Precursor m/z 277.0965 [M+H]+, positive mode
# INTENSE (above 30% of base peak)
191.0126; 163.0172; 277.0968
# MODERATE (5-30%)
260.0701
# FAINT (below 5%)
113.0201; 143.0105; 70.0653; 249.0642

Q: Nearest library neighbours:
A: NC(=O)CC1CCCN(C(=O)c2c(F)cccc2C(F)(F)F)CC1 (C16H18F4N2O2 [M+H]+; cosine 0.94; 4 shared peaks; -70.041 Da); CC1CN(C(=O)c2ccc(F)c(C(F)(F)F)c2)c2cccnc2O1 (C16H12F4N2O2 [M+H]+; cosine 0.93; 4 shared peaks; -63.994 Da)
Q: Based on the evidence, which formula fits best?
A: C12H12F4N2O
Q: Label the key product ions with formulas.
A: 260.0701 C12H10F4NO+; 191.0126 C8H3F4O+; 143.0105 C7H2F3+
Q: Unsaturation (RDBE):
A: 6
Q: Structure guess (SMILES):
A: NC1CCN(C(=O)c2ccc(F)c(C(F)(F)F)c2)C1
Q: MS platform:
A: Bruker timsTOF Pro 2
Q: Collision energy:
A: stepped 20/40/60 eV
Q: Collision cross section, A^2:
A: 159.0
